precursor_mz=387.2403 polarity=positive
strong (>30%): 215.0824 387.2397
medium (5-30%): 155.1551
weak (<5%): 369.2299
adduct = [M+H]+
candidate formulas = C11H31FN10O2S (-1.5 ppm), C21H30N4O3 (+3.2 ppm), C18H34ClF3N2O (+4.8 ppm); 48 CHNOPSFCl formulas within 10 ppm
formula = C21H30N4O3
groups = amide, alcohol, methoxy, tertiary amine, benzene ring, piperazine, pyrazole
smiles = COc1ccccc1-n1ncc(C(=O)N2CCN(CC(C)(C)O)CC2C)c1C
name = 1-{4-[1-(2-methoxyphenyl)-5-methyl-1H-pyrazole-4-carbonyl]-3-methylpiperazin-1-yl}-2-methylpropan-2-ol
instrument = Bruker timsTOF Pro 2
collision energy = 20 eV
ccs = 202.2
